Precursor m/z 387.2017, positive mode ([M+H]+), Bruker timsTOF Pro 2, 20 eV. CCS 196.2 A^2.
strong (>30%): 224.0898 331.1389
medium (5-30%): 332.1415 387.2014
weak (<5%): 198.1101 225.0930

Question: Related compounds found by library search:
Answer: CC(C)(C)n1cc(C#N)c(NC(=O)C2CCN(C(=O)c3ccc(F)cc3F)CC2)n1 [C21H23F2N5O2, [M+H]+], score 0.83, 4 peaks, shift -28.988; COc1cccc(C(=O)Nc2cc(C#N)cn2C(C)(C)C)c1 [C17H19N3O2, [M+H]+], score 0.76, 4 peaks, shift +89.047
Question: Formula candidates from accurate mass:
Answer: C11H28FN8O4P (-2.8 ppm), C18H25F3N4O2 (+3.8 ppm), C13H26ClF3N8 (+6.0 ppm), C21H22N8 (-6.0 ppm), C23H30O3S (+7.4 ppm); 76 CHNOPSFCl formulas within 10 ppm
Question: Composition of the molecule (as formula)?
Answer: C18H25F3N4O2
Question: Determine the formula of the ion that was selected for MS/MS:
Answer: C18H26F3N4O2+
Question: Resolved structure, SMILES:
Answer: CC(C)(C)n1cc(C#N)cc1NC(=O)N1CCC(C(C)(O)C(F)(F)F)CC1
Question: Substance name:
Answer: N-(1-tert-butyl-4-cyano-1H-pyrrol-2-yl)-4-(1,1,1-trifluoro-2-hydroxypropan-2-yl)piperidine-1-carboxamide
